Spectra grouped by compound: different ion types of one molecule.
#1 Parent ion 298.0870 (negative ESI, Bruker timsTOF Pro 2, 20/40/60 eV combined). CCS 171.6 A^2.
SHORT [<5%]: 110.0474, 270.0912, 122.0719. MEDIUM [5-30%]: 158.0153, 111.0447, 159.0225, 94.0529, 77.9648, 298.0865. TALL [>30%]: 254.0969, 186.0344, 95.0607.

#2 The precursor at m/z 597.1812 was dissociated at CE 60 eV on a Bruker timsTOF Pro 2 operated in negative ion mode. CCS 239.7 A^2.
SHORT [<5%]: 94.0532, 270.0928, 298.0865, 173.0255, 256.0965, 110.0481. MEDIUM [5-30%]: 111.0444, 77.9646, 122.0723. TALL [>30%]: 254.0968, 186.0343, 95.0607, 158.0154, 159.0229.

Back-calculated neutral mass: 299.0943 from 298.0870 as [M-H]-; 299.0942 from 597.1812 as [2M-H]-.
{"formula": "C12H17N3O4S", "fragments": "from the [M-H]- precursor, 254.0969 C11H16N3O2S-, 186.0344 C6H8N3O2S-, 158.0153 C5H6N2O2S-, 111.0447 C6H7O2-, 95.0607 C5H7N2-", "smiles": "Cc1n[nH]c(C)c1S(=O)(=O)N1CC2(CCC2)C1C(=O)O"}
